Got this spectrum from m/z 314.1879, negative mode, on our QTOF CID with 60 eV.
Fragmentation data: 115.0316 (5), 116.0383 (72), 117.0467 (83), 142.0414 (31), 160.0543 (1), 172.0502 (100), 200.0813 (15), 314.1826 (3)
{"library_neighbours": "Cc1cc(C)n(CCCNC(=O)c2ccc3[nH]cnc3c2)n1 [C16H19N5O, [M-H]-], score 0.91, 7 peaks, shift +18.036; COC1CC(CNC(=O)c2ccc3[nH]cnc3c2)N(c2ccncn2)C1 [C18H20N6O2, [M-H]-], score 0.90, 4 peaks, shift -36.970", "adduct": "[M-H]-", "candidate_formulas": "C13H28F3N3S (-1.4 ppm), C18H25N3O2 (+1.6 ppm), C8H23F2N9O2 (+2.9 ppm); 18 CHNOPSFCl formulas within 10 ppm", "formula": "C18H25N3O2", "fragments": "142.0414 C8H4N3-; 117.0467 C7H5N2-; 116.0383 C7H4N2-; 115.0316 C7H3N2-", "groups": "amide, alcohol, benzene ring, imidazole", "smiles": "O=C(NCC(CO)CC1CCCCC1)c1ccc2[nH]cnc2c1"}
